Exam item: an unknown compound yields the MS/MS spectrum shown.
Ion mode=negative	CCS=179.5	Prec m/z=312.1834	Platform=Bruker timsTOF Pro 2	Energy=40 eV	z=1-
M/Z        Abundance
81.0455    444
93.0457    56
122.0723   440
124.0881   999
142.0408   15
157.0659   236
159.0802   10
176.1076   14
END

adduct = [M-H]-
formula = C17H23N5O
smiles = Cc1ccc(CCC(=O)NC2CNCC2n2ccnn2)c(C)c1
